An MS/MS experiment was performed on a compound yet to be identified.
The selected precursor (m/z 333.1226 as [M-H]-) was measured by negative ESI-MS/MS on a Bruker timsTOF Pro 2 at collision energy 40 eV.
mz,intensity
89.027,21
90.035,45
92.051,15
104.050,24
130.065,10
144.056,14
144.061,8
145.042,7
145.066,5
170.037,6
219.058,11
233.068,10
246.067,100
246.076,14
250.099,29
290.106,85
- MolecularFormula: C16H14N8O
- Elucidated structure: n1nn(C)c2ccc(C(=O)Nc3ccc(Cc4nnn[nH]4)cc3)cc12
